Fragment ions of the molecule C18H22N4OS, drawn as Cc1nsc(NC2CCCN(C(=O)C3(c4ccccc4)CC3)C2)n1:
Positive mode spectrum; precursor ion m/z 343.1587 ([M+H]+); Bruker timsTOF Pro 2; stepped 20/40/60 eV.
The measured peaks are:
# M/Z|abundance [%]|assignment
343.1592|42|C18H23N4OS+
228.1388|3|C15H18NO+
145.0656|13|C10H9O+
117.0707|100|C9H9+
115.0549|36|C9H7+
91.0548|17|C7H7+
